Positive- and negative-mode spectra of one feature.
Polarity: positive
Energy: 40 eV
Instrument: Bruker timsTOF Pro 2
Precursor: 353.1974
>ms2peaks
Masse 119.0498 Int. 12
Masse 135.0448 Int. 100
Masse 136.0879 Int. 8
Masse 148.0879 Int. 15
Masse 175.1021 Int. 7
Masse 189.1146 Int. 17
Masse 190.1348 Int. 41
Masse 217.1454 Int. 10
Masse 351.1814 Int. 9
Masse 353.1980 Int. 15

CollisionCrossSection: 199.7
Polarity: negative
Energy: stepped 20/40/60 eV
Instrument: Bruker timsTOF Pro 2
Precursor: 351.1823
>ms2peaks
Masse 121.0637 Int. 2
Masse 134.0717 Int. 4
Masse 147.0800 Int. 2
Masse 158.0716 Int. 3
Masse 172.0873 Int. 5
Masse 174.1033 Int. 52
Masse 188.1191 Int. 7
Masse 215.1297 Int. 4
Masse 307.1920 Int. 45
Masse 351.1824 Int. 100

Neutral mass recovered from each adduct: 352.1901 from 353.1974 as [M+H]+, 352.1896 from 351.1823 as [M-H]-.
Question: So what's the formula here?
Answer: C20H24N4O2
Question: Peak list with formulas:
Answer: from the [M+H]+ precursor, 190.1348 C11H16N3+, 189.1146 C10H13N4+, 148.0879 C8H10N3+, 135.0448 C8H7O2+, 119.0498 C8H7O+
Question: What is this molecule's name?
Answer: 3-{[(3R,4R)-3-cyclopropyl-4-(3-cyclopropyl-1H-1,2,4-triazol-5-yl)pyrrolidin-1-yl]methyl}benzoic acid
Question: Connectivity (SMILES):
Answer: O=C(O)c1cccc(CN2CC(c3nc(C4CC4)n[nH]3)C(C3CC3)C2)c1
